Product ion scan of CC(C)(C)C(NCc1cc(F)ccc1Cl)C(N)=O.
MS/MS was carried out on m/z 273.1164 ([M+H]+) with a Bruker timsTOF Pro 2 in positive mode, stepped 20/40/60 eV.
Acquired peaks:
Product m/z|INTENSITY|ion
107.0296|14|C7H4F+
108.0371|8|C7H5F+
116.9905|4|
143.0063|100|C7H5ClF+
228.0956|72|C12H16ClFN+
273.1163|6|C13H19ClFN2O+
CCS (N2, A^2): 158.4
